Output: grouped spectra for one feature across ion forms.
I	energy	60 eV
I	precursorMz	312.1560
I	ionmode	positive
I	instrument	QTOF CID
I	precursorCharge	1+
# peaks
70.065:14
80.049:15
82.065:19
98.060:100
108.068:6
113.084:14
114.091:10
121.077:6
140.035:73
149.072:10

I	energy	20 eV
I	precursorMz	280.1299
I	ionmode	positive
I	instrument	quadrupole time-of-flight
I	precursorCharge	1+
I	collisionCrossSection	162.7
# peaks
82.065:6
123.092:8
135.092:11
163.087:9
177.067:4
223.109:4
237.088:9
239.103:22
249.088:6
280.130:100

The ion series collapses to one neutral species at 311.1487 from 312.1560 as [M+H]+; 311.1488 from 280.1299 as [M+H-CH3OH]+.
What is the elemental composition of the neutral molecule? C14H21N3O5
Major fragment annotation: from the [M+H-CH3OH]+ precursor, 249.088 C12H13N2O4+, 239.103 C11H15N2O4+, 237.088 C11H13N2O4+, 163.087 C9H11N2O+, 123.092 C7H11N2+
Give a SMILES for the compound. CNC(=O)C1(COC)CCCN1C(=O)c1cc(COC)on1
